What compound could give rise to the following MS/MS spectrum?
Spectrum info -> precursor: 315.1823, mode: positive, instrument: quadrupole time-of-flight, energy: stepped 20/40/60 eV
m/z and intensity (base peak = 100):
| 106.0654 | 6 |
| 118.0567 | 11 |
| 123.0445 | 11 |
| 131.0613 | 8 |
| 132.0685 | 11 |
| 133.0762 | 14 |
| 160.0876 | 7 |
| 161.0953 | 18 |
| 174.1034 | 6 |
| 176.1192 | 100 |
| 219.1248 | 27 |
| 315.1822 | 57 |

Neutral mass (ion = [M+H]+): 315.1823 - 1.0073 = 314.1750 Da.
With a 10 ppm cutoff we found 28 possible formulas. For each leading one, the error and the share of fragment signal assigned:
C10H22N10S +0.2 ppm, 74%
C8H24FN8O2P +2.0 ppm, 81%
C17H22N4O2 +2.4 ppm, 92%
C12H23ClN8 +5.1 ppm, 81%
C10H19FN10O +7.3 ppm, 86%
On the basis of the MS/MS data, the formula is C17H22N4O2 (+2.4 ppm; 9 rings and double bonds).
Consistent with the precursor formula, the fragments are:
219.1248 C11H15N4O+, loss of C6H8O
176.1192 C10H14N3+, loss of C7H9NO2
133.0762 C8H9N2+, loss of C9H14N2O2
132.0685 C8H8N2+, loss of C9H15N2O2
123.0445 C7H7O2+, loss of C10H16N4
Fragment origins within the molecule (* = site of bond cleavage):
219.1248 *C(=O)N1CCCC1c1ccc(N(C)C)nn1
176.1192 *CCCC(*)c1ccc(N(C)C)nn1
123.0445 *C(=O)c1oc(C)cc1C
Assigned: 6-[1-(3,5-dimethylfuran-2-carbonyl)pyrrolidin-2-yl]-N,N-dimethylpyridazin-3-amine / C17H22N4O2 / Cc1cc(C)c(C(=O)N2CCCC2c2ccc(N(C)C)nn2)o1
